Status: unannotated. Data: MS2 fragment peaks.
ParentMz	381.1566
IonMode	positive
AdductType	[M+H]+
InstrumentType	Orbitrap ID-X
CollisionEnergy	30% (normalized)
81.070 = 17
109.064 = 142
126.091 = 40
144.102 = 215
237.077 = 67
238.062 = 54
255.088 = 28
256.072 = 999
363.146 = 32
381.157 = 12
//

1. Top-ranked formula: C20H20N4O4
2. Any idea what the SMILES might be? O=C(NC1CCCCC1C(=O)O)c1c[nH]n2c(=O)cc(-c3ccccc3)nc12
